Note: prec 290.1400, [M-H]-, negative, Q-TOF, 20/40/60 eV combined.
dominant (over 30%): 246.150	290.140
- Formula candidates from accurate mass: C16H21NO4 (+0.7 ppm), C17H17N5 (-3.8 ppm), C10H22N5O3P (+4.3 ppm), C9H18FN7O3 (+6.0 ppm), C12H17N7O2 (+10.0 ppm); 17 CHNOPSFCl formulas within 10 ppm
- Which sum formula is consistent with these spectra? C16H21NO4
- Formula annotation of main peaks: 246.150 C15H20NO2-
- SMILES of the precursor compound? COC1C(C)C(NC(=O)c2cccc(C(=O)O)c2)C1(C)C
